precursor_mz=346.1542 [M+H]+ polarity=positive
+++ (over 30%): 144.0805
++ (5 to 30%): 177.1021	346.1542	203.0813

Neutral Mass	345.1477
Formula	C21H19N3O2
Smiles	CC(=O)N1CCc2cc(NC(=O)Nc3cccc4ccccc34)ccc21
Instrument	Orbitrap ID-X
Collision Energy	30% (normalized)
